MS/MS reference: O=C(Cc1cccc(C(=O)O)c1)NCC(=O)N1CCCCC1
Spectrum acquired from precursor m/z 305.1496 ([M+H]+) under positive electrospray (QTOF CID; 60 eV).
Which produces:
mass/charge | rel. int. | ion
77.0400 | 25 | C6H5+
79.0544 | 12 | C6H7+
84.0824 | 7 | C5H10N+
86.0968 | 87 | C5H12N+
89.0394 | 21 | C7H5+
91.0551 | 16 | C7H7+
107.0496 | 8 | C7H7O+
117.0332 | 4 | C8H5O+
118.0673 | 3 | C8H8N+
135.0447 | 100 | C8H7O2+
143.1183 | 4 | C7H15N2O+
174.0547 | 2 | C10H8NO2+
CCS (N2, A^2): 174.4
